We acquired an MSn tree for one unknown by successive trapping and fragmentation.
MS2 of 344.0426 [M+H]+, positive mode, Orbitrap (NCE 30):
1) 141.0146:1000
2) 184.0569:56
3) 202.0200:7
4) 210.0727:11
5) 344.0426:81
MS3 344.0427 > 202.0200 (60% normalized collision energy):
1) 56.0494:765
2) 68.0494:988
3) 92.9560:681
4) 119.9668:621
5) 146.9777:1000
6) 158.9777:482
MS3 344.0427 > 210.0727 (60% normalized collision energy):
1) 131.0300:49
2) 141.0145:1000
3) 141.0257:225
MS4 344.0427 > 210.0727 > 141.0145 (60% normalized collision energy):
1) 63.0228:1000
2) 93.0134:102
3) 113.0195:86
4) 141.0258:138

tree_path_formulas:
C14H13ClF2N3OS+ -(C7H4F2O)-> C7H9ClN3S+
C14H13ClF2N3OS+ -(C3H3ClN2S)-> C11H10F2NO+ -(C4H7N)-> C7H3F2O+
FORMULA: C14H12ClF2N3OS
SMILES: O=C(c1c(F)cccc1F)N1CCN(c2ncc(Cl)s2)CC1
